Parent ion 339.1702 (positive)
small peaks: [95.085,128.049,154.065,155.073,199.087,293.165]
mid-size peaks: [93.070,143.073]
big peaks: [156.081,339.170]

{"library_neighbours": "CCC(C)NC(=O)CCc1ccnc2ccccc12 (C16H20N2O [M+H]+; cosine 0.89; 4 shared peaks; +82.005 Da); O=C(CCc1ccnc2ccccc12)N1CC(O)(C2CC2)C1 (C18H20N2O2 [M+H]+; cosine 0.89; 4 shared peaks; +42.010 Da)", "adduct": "[M+H]+", "formula": "C20H22N2O3", "precursor_ion": "C20H23N2O3+", "smiles": "c12ccccc1cc(CCNC(=O)C13CCC(C(=O)O)(CC1)C3)cn2", "instrument": "Orbitrap ID-X", "collision_energy": "merged NCE 20/45/60"}
